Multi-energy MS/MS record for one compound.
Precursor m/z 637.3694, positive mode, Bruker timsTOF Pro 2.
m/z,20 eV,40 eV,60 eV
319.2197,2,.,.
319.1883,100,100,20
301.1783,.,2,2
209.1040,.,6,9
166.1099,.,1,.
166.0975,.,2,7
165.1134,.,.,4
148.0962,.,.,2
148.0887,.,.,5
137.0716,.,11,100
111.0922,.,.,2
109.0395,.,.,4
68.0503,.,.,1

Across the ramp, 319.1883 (C15H23N6O2+) is the base peak at the low end and 137.0716 (C7H9N2O+) at the high end.
{"adduct": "[2M+H]+", "fragments": "319.1883 C15H23N6O2+, 137.0716 C7H9N2O+", "formula": "C15H22N6O2", "smiles": "CCn1cc(C(=O)NCC2CCC(c3nc(C)n[nH]3)O2)c(C)n1"}
